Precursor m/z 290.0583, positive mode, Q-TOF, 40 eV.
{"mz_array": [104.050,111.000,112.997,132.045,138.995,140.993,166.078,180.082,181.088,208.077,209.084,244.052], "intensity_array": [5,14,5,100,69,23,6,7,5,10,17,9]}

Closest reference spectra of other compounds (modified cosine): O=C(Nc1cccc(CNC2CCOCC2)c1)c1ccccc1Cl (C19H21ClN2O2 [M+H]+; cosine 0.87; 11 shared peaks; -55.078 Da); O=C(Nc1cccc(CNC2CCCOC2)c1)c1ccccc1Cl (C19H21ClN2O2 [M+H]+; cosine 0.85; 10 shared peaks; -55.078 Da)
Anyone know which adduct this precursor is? [M+H]+
Which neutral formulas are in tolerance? C15H12ClNO3 (+1.6 ppm), C13H8FN3O4 (+3.9 ppm), C10H13Cl2N5O (+4.5 ppm), C10H21Cl2NS2 (+6.1 ppm); 50 CHNOPSFCl formulas within 10 ppm
Empirical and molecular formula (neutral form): C15H12ClNO3
Annotated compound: 2-[3-(2-chlorobenzamido)phenyl]acetic acid
Suggested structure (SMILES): Clc1ccccc1C(=O)Nc1cccc(CC(=O)O)c1
